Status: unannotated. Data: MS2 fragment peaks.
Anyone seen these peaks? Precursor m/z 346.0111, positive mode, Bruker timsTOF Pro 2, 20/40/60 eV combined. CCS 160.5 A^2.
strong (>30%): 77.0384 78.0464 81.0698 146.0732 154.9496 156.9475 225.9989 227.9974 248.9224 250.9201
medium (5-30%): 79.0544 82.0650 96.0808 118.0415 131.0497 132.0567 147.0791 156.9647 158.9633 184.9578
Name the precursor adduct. [M+H]+. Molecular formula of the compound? C13H16BrNO3S. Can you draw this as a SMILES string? C=CCN(CC=C)S(=O)(=O)c1cc(Br)ccc1OC.
